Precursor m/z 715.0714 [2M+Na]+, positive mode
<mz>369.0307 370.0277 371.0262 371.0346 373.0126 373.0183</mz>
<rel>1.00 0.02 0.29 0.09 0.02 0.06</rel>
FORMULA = C14H11ClN6OS
INSTRUMENT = Bruker timsTOF Pro 2
COLLISION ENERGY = stepped 20/40/60 eV
CCS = 246.3
